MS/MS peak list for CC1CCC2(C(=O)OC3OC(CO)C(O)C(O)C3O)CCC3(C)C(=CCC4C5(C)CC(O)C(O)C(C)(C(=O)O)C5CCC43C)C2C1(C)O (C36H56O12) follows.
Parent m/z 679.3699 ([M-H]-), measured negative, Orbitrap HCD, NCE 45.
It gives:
INTERMEDIATE (5 to 30%): 71.0135 [C3H3O2-],71.0500 [C4H7O-],89.0240 [C3H5O3-],101.0241 [C4H5O3-],119.0346 [C4H7O4-],165.0558 [C9H9O3-],379.2973 [C27H39O-],397.3083 [C27H41O2-],419.2939 [C29H39O2-],453.2980 [C29H41O4-],471.3096 [C29H43O5-],473.3247 [C29H45O5-],679.3659 [C36H55O12-]. DOMINANT (over 30%): 59.0135 [C2H3O2-],75.0084 [C2H3O3-],437.3039 [C29H41O3-],455.3156 [C29H43O4-],499.3057 [C30H43O6-],517.3151 [C30H45O7-].
